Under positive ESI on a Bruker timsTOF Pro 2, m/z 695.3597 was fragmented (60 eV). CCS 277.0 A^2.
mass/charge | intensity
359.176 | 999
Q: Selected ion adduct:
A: [2M+Na]+
Q: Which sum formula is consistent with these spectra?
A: C18H25FN2O3
Q: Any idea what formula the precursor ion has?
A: C36H50F2N4NaO6+
